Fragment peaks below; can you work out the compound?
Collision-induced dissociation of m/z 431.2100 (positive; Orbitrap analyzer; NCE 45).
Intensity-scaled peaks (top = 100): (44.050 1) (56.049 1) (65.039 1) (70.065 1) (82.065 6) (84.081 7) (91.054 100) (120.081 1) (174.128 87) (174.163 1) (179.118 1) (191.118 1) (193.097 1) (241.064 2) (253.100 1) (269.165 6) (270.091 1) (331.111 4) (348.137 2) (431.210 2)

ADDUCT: [M+H]+
FORMULA: C22H30N4O3S
SMILES: CCN1CCCn2cc(S(=O)(=O)NC3CCN(Cc4ccccc4)CC3)cc2C1=O
NAME: N-(1-BENZYLPIPERIDIN-4-YL)-2-ETHYL-1-OXO-1H,2H,3H,4H,5H-PYRROLO[1,2-A][1,4]DIAZEPINE-8-SULFONAMIDE
